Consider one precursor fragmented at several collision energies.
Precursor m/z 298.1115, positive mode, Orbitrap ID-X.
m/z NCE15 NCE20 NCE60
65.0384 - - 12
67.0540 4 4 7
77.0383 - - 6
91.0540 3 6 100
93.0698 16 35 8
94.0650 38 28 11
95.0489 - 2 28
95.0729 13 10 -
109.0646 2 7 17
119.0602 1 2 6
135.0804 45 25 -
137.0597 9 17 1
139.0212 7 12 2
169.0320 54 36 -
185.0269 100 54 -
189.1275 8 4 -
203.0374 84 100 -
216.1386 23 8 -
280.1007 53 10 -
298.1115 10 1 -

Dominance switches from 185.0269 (C8H9O3S+) to 91.0540 (C7H7+) across the collision energy range.
1. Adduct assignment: [M+H]+
2. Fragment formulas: 280.1007 C14H18NO3S+; 185.0269 C8H9O3S+; 169.0320 C8H9O2S+; 139.0212 C7H7OS+; 109.0646 C7H9O+; 95.0729 C6H9N+; 95.0489 C6H7O+; 94.0650 C6H8N+
3. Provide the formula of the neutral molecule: C14H19NO4S
4. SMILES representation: COc1ccc(C)cc1S(=O)(=O)N1CC(O)(C2CC2)C1
